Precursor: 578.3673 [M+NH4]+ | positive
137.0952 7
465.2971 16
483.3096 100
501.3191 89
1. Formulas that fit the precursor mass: C22H50Cl2N8O4 (+0.5 ppm), C32H48O8 (-2.6 ppm), C26H54FO7PS (+4.1 ppm); 113 CHNOPSFCl formulas within 5 ppm
2. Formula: C32H48O8
3. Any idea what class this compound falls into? Lipids and lipid-like molecules > Steroids and steroid derivatives
4. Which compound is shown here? CUCURBITACIN Q1
5. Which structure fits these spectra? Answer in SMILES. CC(=O)OC(C)(C)C=CC(=O)C(C)(O)C1C(O)CC2(C)C3CC=C4C(CC(O)C(O)C4(C)C)C3(C)C(=O)CC12C
6. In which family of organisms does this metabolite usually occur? Elaeocarpaceae
7. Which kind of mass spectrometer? Orbitrap ID-X
8. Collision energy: 15% (normalized)
